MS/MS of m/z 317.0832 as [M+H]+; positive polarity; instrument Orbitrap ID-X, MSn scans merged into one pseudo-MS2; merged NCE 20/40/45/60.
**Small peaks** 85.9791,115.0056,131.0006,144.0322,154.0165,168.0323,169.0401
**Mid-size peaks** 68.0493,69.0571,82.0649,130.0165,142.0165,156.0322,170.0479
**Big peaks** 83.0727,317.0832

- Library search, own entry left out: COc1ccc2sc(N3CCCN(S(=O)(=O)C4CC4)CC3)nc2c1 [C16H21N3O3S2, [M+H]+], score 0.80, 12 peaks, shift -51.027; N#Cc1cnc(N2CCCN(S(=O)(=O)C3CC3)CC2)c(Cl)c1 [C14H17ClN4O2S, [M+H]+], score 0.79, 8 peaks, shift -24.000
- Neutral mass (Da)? 316.0761
- Possible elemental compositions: C12H17ClN4O2S (-0.5 ppm), C12H14ClF5N2 (-2.0 ppm), C21H8N4 (+3.3 ppm); 37 CHNOPSFCl formulas within 5 ppm
- Formula: C12H17ClN4O2S
- Peak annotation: 170.0479 C7H9ClN3+; 156.0322 C6H7ClN3+; 142.0165 C5H5ClN3+; 83.0727 C5H9N+; 82.0649 C5H8N+
- In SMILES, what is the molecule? O=S(=O)(C1CC1)N1CCCN(c2ncc(Cl)cn2)CC1
- What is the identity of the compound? 1-(5-chloropyrimidin-2-yl)-4-(cyclopropanesulfonyl)-1,4-diazepane
